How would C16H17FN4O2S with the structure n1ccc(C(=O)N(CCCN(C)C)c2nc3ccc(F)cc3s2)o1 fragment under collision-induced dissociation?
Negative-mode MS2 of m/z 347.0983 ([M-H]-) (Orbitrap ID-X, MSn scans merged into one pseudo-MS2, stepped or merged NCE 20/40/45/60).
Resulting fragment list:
# tall (> 30 %)
191.0082 [C9H4FN2S-]
# medium (5–30 %)
50.0035 [C3N-], 65.0144 [C3HN2-], 120.0255, 347.0982 [C16H16FN4O2S-]
# short (≤ 5 %)
100.0193
